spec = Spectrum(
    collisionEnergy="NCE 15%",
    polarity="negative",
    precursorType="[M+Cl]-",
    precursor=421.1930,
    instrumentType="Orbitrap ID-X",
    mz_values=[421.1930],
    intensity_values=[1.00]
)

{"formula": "C19H34N2O4S"}
